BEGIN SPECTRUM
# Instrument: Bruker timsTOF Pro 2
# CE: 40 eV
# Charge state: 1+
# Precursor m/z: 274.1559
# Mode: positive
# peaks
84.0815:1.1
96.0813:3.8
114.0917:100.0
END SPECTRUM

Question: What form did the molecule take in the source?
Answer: [M+H]+
Question: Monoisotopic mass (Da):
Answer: 273.1477
Question: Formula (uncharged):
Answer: C15H19N3O2
Question: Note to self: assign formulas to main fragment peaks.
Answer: 114.0917 C6H12NO+; 96.0813 C6H10N+
Question: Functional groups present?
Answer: alcohol, tertiary amine, benzene ring, piperidine
Question: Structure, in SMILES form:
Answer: Cc1ccc(-c2noc(CN3CCC(O)CC3)n2)cc1
